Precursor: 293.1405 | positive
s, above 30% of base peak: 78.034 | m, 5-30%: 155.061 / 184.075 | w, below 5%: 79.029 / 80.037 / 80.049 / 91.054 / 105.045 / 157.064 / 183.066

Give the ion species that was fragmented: [M+H]+. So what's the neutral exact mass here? 292.1324. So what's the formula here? C17H16N4O. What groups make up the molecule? amide, benzene ring, pyridine, pyrazole. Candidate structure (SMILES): O=C(Nc1cc(CCc2ccccc2)n[nH]1)c1ccccn1. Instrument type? Bruker timsTOF Pro 2. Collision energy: 60 eV. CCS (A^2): 170.5.
